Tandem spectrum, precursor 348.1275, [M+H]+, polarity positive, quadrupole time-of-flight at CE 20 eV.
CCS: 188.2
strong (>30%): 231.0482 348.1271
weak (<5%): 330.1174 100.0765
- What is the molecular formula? C18H21NO4S
- Annotate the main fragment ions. 330.1174 C18H20NO3S+, 231.0482 C13H11O2S+
- SMILES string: O=C(NC1(CO)CCOC1)c1cc(-c2ccc(OC)cc2)c(C)s1
